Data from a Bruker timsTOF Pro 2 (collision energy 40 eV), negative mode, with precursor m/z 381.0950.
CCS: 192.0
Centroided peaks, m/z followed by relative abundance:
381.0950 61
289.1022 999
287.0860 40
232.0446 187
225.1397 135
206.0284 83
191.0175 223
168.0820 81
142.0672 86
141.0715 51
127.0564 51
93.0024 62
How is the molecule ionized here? [M-H]-. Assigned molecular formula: C17H22N2O4S2. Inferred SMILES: CCS(=O)(=O)N1CCC(NS(=O)(=O)c2ccc3ccccc3c2)CC1. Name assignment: N-[1-(ethanesulfonyl)piperidin-4-yl]naphthalene-2-sulfonamide.
